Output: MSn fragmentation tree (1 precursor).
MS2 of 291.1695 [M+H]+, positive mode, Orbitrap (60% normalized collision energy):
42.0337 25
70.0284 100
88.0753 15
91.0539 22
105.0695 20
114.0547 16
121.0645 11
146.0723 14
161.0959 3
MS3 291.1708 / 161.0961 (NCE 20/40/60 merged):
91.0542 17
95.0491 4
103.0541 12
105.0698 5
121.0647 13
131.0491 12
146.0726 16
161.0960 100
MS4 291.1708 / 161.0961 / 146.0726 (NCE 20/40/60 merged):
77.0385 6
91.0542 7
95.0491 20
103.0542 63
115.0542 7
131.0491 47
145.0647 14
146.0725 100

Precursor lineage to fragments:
C16H23N2O3+, minus C5H10N2O2 gives C11H13O+, minus CH3 gives C10H10O+
formula: C16H22N2O3
smiles: COc1ccccc1C1(CNC(=O)N2CCOCC2)CC1
